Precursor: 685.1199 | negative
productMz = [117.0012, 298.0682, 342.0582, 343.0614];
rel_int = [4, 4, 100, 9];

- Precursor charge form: [2M-H]-
- What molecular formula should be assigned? C15H18ClNO4S
- Peak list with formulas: 342.0582 C15H17ClNO4S-, 298.0682 C14H17ClNO2S-, 117.0012 C4H5O2S-
- Propose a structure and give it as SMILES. C=CCN(Cc1cc(C(=O)O)ccc1Cl)C1CCS(=O)(=O)C1
- Instrument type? Bruker timsTOF Pro 2
- Collision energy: stepped 20/40/60 eV
- Collision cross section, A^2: 250.1
